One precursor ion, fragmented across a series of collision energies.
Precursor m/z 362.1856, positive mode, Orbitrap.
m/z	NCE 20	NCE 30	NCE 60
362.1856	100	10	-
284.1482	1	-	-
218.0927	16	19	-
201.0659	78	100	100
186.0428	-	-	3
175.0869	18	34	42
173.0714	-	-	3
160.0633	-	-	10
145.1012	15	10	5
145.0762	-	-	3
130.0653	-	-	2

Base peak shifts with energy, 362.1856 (C22H24N3O2+) first, then 201.0659 (C11H9N2O2+) at the top of the ramp.
1. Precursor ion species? [M+H]+
2. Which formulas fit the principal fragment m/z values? 218.0927 C11H12N3O2+; 201.0659 C11H9N2O2+; 175.0869 C10H11N2O+; 160.0633 C9H8N2O+; 145.1012 C11H13+
3. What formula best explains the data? C22H23N3O2
4. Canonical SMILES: Cn1c(=O)ccc2ccc(NC(=O)NC3(C)CCCc4ccccc43)cc21
